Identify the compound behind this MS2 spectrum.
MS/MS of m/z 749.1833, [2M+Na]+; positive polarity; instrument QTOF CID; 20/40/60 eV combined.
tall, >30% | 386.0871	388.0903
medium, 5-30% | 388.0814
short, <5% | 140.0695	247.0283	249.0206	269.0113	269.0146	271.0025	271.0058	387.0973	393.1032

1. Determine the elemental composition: C17H18ClN3O4
2. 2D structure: O=C(Nc1ccnc(Oc2ccccc2Cl)c1)N1CC(O)CC1CO
